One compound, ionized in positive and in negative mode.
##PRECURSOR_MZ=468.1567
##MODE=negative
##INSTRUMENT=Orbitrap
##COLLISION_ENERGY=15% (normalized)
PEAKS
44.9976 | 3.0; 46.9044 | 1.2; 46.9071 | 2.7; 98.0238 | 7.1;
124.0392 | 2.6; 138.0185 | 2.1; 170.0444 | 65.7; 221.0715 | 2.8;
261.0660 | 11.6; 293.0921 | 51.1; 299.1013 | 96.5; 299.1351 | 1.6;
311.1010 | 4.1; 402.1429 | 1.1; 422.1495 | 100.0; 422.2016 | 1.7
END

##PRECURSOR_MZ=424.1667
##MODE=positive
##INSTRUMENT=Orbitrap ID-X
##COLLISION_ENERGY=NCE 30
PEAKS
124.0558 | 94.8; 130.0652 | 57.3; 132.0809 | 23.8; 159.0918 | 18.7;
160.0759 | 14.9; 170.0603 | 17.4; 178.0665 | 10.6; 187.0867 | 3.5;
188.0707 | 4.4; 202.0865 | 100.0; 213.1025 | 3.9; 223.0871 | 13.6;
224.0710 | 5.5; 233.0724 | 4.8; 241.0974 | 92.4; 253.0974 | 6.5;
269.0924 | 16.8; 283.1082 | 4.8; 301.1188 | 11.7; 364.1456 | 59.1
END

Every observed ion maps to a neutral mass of 423.1585 from 468.1567 as [M+HCOO]-; 423.1594 from 424.1667 as [M+H]+.
{"formula": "C23H22FN3O4", "fragments": "from the [M+HCOO]- precursor, 422.1495 C23H21FN3O4-; 293.0921 C17H13N2O3-; 261.0660 C16H9N2O2-; 170.0444 C7H8NO4-; 98.0238 C4H4NO2-", "smiles": "COC(=O)C(Cc1c[nH]c2ccccc12)NC(=O)C1CC(=O)N(c2ccccc2F)C1", "name": "EiM08-09419"}
